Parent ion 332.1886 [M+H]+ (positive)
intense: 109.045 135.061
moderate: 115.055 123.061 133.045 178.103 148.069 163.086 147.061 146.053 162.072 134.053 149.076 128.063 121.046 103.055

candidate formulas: C17H22FN5O (+1.5 ppm), C20H21N5 (+4.9 ppm), C12H28F2N3O3P (-7.0 ppm), C13H28ClF2N3O2 (-7.5 ppm); 25 CHNOPSFCl formulas within 10 ppm
formula: C17H22FN5O
fragments: 178.103 C11H13FN+; 148.069 C10H9F+; 147.061 C10H8F+; 146.053 C10H7F+; 135.061 C9H8F+; 133.045 C9H6F+; 123.061 C8H8F+; 109.045 C7H6F+
groups: urea; benzene ring; pyrrolidine; aryl fluoride
smiles: CCn1cc(CNC(=O)N2CCC(C)C2c2cccc(F)c2)nn1
instrument: Bruker timsTOF Pro 2
collision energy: 60 eV
ccs: 179.9
